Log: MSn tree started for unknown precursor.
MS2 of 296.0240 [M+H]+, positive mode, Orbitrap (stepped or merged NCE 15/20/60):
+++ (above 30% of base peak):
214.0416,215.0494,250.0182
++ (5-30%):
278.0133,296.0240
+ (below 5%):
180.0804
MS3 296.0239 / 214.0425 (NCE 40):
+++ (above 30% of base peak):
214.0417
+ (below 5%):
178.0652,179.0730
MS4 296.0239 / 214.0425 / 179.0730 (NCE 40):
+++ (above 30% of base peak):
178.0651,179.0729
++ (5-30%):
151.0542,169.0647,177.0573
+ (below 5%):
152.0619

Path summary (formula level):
C14H12Cl2NO2+, minus CH3ClO2 gives C13H9ClN+, minus Cl gives C13H9N+
formula: C14H11Cl2NO2
name: diclofenac
smiles: O=C(O)Cc1ccccc1Nc1c(Cl)cccc1Cl
